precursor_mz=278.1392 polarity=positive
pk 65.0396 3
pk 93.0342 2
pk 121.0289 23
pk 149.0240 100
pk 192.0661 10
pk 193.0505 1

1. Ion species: [M+H]+
2. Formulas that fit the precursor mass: C15H19NO4 (+1.9 ppm), C16H15N5 (-3.0 ppm), C8H16FN7O3 (+7.4 ppm), C6H18F3N7S (+8.2 ppm); 15 CHNOPSFCl formulas within 10 ppm
3. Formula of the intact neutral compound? C15H19NO4
4. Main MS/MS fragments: 192.0661 C10H10NO3+; 149.0240 C8H5O3+; 121.0289 C7H5O2+; 65.0396 C5H5+
5. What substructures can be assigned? carboxylic acid, amide, benzene ring
6. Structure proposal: N(CCOC1CCCC1)C(=O)c1ccc(C(=O)O)cc1
7. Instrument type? Bruker timsTOF Pro 2
8. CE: 40 eV
9. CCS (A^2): 168.8
